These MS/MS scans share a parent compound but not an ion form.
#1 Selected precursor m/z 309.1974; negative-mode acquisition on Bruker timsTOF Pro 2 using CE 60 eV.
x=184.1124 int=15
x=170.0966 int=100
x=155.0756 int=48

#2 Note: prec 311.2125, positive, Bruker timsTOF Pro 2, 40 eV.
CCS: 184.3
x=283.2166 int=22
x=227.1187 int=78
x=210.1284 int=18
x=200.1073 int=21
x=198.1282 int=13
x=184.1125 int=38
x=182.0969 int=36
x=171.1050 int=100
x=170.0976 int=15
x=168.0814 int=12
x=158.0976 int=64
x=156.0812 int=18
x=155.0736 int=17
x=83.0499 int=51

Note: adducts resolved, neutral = 310.2047 from 309.1974 as [M-H]-, 310.2052 from 311.2125 as [M+H]+.
formula	C20H26N2O
fragments	from the [M+H]+ precursor, 227.1187 C14H15N2O+; 184.1125 C13H14N+; 171.1050 C12H13N+; 158.0976 C11H12N+; 83.0499 C5H7O+
smiles	CCc1cccc2c(C3CCN(C(=O)C4(C)CC4)CC3)c[nH]c12
